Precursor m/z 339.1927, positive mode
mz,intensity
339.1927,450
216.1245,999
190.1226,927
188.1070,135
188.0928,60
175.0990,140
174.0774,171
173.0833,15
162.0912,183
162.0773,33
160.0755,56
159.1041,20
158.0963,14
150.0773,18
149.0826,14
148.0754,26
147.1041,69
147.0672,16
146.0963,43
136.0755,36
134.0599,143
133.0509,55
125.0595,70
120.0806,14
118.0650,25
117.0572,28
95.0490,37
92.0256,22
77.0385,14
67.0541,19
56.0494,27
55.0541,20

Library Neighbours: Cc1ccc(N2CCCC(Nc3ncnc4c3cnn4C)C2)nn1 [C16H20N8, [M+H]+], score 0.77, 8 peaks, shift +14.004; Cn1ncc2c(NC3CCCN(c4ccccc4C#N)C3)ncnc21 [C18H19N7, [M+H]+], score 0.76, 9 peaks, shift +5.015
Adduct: [M+H]+
Candidate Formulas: C18H22N6O (-0.3 ppm), C15H31O6P (-1.2 ppm), C17H35ClS2 (-4.3 ppm); 19 CHNOPSFCl formulas within 5 ppm
Formula: C18H22N6O
Fragments: 216.1245 C11H14N5+, 190.1226 C12H16NO+, 174.0774 C8H8N5+, 162.0912 C10H12NO+, 134.0599 C8H8NO+
Groups: methoxy, aniline nitrogen, benzene ring, piperidine, pyrazole, pyrimidine
Smiles: COc1cccc(N2CCCC(Nc3ncnc4c3cnn4C)C2)c1
Name: 1-(3-methoxyphenyl)-N-{1-methyl-1H-pyrazolo[3,4-d]pyrimidin-4-yl}piperidin-3-amine
Instrument: Orbitrap ID-X, MSn scans merged into one pseudo-MS2
Collision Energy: NCE 20/30/40/60 merged
